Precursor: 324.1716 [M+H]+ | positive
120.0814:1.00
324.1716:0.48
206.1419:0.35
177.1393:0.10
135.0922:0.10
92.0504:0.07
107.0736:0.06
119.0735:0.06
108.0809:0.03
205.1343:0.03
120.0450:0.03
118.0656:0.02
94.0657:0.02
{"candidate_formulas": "C9H22FN9OS (-2.7 ppm), C19H21N3O2 (+2.9 ppm), C9H19F2N9O2 (+4.2 ppm), C16H25N3O2S (-7.5 ppm); 28 CHNOPSFCl formulas within 10 ppm", "formula": "C19H21N3O2", "fragments": "206.1419 C12H18N2O+; 177.1393 C11H17N2+; 120.0814 C8H10N+", "smiles": "N(CCc1cccc(C)n1)C(=O)C(C)(C)Oc1ccc(C#N)cc1", "name": "2-(4-cyanophenoxy)-2-methyl-N-[2-(6-methylpyridin-2-yl)ethyl]propanamide", "instrument": "Bruker timsTOF Pro 2", "collision_energy": "stepped 20/40/60 eV", "ccs": "185.1"}
